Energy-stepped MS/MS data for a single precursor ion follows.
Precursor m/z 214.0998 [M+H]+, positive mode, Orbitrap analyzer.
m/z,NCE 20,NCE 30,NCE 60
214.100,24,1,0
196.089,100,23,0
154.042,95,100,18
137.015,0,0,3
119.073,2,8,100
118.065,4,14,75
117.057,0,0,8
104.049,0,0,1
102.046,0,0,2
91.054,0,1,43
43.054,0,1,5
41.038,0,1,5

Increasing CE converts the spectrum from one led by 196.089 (C11H15ClN+) to one led by 119.073 (C8H9N+).
fragments: 196.089 C11H15ClN+; 154.042 C8H9ClN+; 119.073 C8H9N+; 118.065 C8H8N+; 91.054 C7H7+
formula: C11H16ClNO
class: Benzenoids > Benzene and substituted derivatives > Halobenzenes
smiles: CC(C)NCC(O)c1ccccc1Cl
name: Clorprenaline
